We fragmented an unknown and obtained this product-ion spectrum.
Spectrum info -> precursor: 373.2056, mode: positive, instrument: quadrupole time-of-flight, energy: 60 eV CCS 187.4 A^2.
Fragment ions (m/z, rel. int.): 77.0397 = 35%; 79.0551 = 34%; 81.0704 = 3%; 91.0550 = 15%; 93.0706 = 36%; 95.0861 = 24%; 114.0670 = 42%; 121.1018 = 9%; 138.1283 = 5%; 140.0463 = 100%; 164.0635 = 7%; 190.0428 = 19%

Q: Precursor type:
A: [M+H]+
Q: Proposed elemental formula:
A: C17H26F2N4O3
Q: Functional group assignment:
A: urea, pyrazole
Q: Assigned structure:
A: CCOC1CC(NC(=O)Nc2cc(OC(F)F)n(C)n2)C12CCCCC2
